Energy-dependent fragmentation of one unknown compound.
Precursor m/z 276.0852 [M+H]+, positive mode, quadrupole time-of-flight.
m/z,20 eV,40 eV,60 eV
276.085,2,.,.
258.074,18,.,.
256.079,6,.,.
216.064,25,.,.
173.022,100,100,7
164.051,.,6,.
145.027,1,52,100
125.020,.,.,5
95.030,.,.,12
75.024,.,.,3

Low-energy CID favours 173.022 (C8H4F3O+), whereas high-energy CID favours 145.027 (C7H4F3+).
- Which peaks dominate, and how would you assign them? 258.074 C12H11F3NO2+; 216.064 C10H9F3NO+; 173.022 C8H4F3O+; 145.027 C7H4F3+
- Molecular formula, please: C12H12F3NO3
- Write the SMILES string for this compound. CN(CCC(=O)O)C(=O)c1ccccc1C(F)(F)F
- Proper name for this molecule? 3-{N-methyl-1-[2-(trifluoromethyl)phenyl]formamido}propanoic acid
